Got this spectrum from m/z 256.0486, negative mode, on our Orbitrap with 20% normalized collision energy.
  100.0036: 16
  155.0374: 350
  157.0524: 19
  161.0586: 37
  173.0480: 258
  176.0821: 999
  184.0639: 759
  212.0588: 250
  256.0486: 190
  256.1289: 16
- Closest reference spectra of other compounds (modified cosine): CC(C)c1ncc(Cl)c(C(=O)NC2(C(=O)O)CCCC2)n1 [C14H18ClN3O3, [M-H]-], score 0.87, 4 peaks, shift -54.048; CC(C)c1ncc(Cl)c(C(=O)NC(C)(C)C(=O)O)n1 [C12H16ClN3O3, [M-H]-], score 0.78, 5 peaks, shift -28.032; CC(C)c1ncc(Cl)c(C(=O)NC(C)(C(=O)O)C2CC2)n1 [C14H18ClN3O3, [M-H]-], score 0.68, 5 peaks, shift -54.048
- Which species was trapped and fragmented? [M-H]-
- What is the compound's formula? C10H12ClN3O3
- Determine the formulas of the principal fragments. 184.0639 C8H11ClN3-; 176.0821 C9H10N3O-; 155.0374 C7H8ClN2-
- Groups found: carboxylic acid; amide; pyrimidine; aryl chloride
- Compound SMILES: CC(C)c1ncc(Cl)c(C(=O)NCC(=O)O)n1
